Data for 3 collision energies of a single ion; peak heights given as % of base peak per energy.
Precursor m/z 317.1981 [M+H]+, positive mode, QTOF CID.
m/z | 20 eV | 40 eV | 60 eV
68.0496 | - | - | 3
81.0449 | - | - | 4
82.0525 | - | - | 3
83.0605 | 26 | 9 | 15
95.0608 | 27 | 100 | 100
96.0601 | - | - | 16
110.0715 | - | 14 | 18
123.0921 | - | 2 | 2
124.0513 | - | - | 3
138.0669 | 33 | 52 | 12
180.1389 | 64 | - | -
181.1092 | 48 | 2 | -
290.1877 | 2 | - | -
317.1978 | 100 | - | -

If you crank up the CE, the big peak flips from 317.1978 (C17H25N4O2+) to 95.0608 (C5H7N2+).
Question: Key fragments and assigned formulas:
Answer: 181.1092 C8H13N4O+; 180.1389 C11H18NO+; 138.0669 C6H8N3O+; 110.0715 C5H8N3+; 95.0608 C5H7N2+; 83.0605 C4H7N2+
Question: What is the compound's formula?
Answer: C17H24N4O2
Question: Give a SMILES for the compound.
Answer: N(CCOc1ccccc1C(C)C)C(=O)NCc1ccnn1C
